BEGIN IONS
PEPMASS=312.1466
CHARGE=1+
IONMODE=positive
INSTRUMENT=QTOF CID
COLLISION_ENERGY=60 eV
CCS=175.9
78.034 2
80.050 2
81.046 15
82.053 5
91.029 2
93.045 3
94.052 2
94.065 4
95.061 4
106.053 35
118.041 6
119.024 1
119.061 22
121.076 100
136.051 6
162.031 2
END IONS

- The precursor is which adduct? [M+H]+
- Formula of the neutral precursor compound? C16H17N5O2
- Best-matching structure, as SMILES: CCOc1ncccc1-c1noc(C2CCCc3nccn32)n1
- Chemical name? 2-ethoxy-3-(5-{5H,6H,7H,8H-imidazo[1,2-a]pyridin-5-yl}-1,2,4-oxadiazol-3-yl)pyridine
